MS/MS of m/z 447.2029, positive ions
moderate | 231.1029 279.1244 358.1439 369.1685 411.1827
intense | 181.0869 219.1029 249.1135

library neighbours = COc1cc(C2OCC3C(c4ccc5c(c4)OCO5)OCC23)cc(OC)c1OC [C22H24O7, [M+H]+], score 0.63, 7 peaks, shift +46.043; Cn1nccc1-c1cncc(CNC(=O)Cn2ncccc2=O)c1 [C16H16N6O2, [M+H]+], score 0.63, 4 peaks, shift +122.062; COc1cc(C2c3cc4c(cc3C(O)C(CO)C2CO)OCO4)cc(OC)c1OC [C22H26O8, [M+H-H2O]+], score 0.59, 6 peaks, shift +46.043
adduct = [M+H]+
candidate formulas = C21H30F3N2O3P (+2.3 ppm), C26H22N8 (-2.5 ppm), C24H30O8 (+3.5 ppm), C19H36F2O5S2 (-3.6 ppm), C16H33Cl2FN6O3 (-4.3 ppm); 91 CHNOPSFCl formulas within 5 ppm
formula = C24H30O8
fragments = 249.1135 C14H17O4+; 219.1029 C13H15O3+; 181.0869 C10H13O3+
rdbe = 10
smiles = COc1cc(C2OCC3C(c4cc(OC)c(OC)c(OC)c4)OCC23)cc(OC)c1OC
name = Yangambin
reported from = Magnolia biondii, Artemisia arborescens, Virola elongata and others
instrument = Orbitrap ID-X
collision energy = NCE 15
